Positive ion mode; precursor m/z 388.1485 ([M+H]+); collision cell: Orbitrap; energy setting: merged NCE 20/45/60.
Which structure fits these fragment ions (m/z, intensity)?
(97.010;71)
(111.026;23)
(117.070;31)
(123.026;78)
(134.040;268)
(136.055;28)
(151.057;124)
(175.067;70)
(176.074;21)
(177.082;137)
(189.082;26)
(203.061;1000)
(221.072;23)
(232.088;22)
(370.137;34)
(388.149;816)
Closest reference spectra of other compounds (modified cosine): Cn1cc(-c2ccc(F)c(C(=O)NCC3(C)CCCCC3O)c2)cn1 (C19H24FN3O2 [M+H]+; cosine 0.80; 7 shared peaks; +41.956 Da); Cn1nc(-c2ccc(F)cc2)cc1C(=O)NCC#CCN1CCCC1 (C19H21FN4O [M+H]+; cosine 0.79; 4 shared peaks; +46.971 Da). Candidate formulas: C20H22FN3O2S (-1.2 ppm), C11H24F2N7O2PS (-1.5 ppm), C17H20F3N3O4 (+1.6 ppm), C10H23FN7O6P (-5.0 ppm); 55 CHNOPSFCl formulas within 5 ppm. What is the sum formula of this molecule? C20H22FN3O2S. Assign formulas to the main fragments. 203.061 C11H8FN2O+, 177.082 C10H10FN2+, 151.057 C9H11S+. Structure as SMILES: Cn1nc(-c2ccc(F)cc2)cc1C(=O)NCCC(CCO)c1cccs1.
